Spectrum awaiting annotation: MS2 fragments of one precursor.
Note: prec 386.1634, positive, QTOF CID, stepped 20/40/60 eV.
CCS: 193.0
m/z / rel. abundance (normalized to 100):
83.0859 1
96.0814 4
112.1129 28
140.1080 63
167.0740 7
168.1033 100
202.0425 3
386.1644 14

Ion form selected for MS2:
[M+H]+
Uncharged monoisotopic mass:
385.1557
Precursor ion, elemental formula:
C21H25ClN3O2+
MS2 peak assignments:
168.1033 C9H14NO2+; 140.1080 C8H14NO+; 112.1129 C7H14N+
Which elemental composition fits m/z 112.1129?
C7H14N+
Which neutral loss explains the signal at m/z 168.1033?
C12H11ClN2
Top-ranked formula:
C21H24ClN3O2
Double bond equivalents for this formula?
11
Please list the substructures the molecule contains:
amide; lactam; benzene ring; pyridine; aryl chloride
Structure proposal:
O=C(CN1CCCCCCC1=O)NC(c1cccc(Cl)c1)c1ccccn1
